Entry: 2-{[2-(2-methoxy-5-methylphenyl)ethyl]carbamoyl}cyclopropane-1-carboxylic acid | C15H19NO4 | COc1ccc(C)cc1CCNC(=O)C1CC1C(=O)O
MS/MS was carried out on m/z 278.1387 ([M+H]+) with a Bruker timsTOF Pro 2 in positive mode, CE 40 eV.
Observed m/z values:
{"mz_values": [77.0389, 79.0541, 91.0544, 93.0697, 103.0543, 104.0621, 113.0234, 115.0537, 117.0701, 119.0858, 134.0728, 149.0961],
 "intensity_values": [4, 5, 57, 7, 9, 8, 14, 8, 42, 83, 42, 100],
 "label": ["C6H5+", "C6H7+", "C7H7+", "C7H9+", "C8H7+", "C8H8+", "C5H5O3+", "C9H7+", "C9H9+", "C9H11+", "C9H10O+", "C10H13O+"]}
